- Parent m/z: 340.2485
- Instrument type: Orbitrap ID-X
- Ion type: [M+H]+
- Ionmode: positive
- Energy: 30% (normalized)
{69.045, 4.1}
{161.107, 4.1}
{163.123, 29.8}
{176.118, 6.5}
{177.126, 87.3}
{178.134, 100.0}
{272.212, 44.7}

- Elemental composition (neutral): C20H29N5
- Structure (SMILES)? c1cc(CNC(c2ncc[nH]2)C2CCCCC2)cc(N2CCCC2)n1
